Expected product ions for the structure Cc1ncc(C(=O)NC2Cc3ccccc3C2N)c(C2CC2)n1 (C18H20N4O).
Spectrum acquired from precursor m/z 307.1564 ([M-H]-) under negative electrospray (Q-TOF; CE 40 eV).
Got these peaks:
107.062:10,
131.062:30,
133.077:100,
145.077:10
Collision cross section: 180.4
